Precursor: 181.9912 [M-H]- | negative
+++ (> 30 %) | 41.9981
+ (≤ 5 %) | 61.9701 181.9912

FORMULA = C7H5NO3S
FRAGMENTS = 61.9701 NOS-; 41.9981 CNO-
RDBE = 6
GROUPS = lactam; sulfonamide; benzene ring
NAME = saccharin
SMILES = O=C1NS(=O)(=O)c2ccccc21
INSTRUMENT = Orbitrap ID-X
COLLISION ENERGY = 60% (normalized)
